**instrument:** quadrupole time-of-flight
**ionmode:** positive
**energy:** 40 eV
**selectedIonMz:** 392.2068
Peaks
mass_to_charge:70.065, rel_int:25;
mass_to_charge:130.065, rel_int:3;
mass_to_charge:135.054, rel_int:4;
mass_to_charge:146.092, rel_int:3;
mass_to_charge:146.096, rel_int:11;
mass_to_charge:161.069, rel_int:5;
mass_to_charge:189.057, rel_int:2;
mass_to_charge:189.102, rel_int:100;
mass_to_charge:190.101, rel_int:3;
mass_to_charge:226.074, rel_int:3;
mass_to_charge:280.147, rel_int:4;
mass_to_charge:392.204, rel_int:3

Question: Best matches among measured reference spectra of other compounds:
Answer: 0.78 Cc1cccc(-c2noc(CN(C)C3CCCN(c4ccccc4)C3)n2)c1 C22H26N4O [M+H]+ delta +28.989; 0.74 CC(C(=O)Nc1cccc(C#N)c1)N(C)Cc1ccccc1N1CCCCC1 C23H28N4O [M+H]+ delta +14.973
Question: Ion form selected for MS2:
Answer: [M+Na]+
Question: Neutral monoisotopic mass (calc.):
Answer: 369.2165
Question: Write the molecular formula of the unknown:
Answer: C20H27N5O2
Question: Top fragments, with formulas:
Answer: 189.102 C11H13N2O+; 146.096 C10H12N+; 70.065 C4H8N+
Question: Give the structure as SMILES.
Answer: CC(C)c1nc(C2CCCN2C(=O)NC2CCN(c3ccccc3)C2)no1
